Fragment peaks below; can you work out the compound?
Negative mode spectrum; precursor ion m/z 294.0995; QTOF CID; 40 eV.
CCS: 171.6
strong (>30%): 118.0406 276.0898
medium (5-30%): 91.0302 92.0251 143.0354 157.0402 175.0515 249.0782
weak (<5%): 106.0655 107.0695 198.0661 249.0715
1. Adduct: [M-H]-
2. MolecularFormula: C15H13N5O2
3. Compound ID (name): N-(2-carbamoyl-3-methylphenyl)imidazo[1,2-a]pyrimidine-2-carboxamide
4. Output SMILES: Cc1cccc(NC(=O)c2cn3cccnc3n2)c1C(N)=O
